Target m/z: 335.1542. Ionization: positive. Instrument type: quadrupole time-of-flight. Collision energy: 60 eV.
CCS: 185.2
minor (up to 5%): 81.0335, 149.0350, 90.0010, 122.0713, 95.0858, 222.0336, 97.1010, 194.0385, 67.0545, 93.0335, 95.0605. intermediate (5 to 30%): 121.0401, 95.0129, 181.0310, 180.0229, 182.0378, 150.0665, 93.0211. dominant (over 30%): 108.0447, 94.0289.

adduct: [M+H]+
neutral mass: 334.1463
precursor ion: C16H23N4O2S+
fragments: 182.0378 C7H8N3OS+; 180.0229 C7H6N3OS+; 150.0665 C7H8N3O+; 81.0335 C5H5O+
formula: C16H22N4O2S
rdbe: 8
groups: amide; thioether; furan
smiles: Cn1c(SCC(=O)NC2CCCCCC2)nnc1-c1ccco1
